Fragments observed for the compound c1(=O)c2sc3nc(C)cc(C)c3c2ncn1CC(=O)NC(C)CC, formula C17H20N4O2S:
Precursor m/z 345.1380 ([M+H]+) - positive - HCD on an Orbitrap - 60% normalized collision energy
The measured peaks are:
-----
118.0652 | 4%;
216.0599 | 19%;
232.0547 | 100%;
244.0546 | 15%;
245.0626 | 5%;
272.0498 | 10%;
289.0766 | 7%;
345.1394 | 5%
-----
